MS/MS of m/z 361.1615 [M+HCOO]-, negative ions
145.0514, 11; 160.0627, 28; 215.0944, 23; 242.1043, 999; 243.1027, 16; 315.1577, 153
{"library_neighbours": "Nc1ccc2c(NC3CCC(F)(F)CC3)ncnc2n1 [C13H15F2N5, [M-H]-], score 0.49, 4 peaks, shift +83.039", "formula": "C15H20N6O2", "fragments": "315.1577 C15H19N6O2-, 242.1043 C12H12N5O-", "smiles": "CNC(=O)CC1(O)CCCN(c2cncc(-n3cccn3)n2)C1", "instrument": "Bruker timsTOF Pro 2", "collision_energy": "20/40/60 eV combined", "ccs": "196.8"}
